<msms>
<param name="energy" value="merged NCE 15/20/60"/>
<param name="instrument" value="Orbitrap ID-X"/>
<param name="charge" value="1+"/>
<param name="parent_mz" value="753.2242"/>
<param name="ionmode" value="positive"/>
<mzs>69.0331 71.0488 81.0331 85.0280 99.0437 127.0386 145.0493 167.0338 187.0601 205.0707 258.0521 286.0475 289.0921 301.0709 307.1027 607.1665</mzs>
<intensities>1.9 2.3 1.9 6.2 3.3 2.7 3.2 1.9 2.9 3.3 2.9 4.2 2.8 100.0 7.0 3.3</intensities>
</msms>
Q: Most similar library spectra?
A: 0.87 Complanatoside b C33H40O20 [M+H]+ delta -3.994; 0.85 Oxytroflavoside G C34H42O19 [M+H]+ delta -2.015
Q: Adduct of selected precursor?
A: [M+H]+
Q: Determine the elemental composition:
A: C34H40O19
Q: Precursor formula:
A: C34H41O19+
Q: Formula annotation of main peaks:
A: 307.1027 C12H19O9+; 301.0709 C16H13O6+; 85.0280 C4H5O2+
Q: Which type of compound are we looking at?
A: Phenylpropanoids and polyketides > Flavonoids > Flavonoid glycosides
Q: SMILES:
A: COc1cc(O)c2c(=O)c(OC3OC(COC(=O)CC(C)(O)CC(=O)O)C(OC4OC(C)C(O)C(O)C4O)C(O)C3O)c(-c3ccc(O)cc3)oc2c1
